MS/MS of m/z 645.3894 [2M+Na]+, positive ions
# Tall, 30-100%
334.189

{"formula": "C19H25N3O", "precursor_ion": "C38H50N6NaO2+", "instrument": "Bruker timsTOF Pro 2", "collision_energy": "40 eV", "ccs": "274.2"}
